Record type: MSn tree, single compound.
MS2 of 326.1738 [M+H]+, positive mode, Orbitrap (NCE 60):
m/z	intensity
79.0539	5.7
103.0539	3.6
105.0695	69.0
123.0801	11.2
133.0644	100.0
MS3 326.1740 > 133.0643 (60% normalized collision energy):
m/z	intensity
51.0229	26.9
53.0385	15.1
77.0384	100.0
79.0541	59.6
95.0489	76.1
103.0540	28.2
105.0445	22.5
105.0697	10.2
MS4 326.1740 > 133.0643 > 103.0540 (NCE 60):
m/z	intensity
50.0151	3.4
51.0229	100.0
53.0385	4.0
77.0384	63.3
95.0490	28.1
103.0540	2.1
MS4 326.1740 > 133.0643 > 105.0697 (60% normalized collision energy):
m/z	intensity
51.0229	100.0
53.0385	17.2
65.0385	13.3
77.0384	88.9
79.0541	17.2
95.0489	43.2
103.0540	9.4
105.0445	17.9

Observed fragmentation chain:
C20H24NO3+ -(C11H15NO2)-> C9H9O+ -(CH2O)-> C8H7+
C20H24NO3+ -(C11H15NO2)-> C9H9O+ -(CO)-> C8H9+
- Best-fit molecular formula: C20H23NO3
- Deduced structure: COc1cc2c(cc1OC)CN(C(=O)c1cccc(C)c1C)CC2
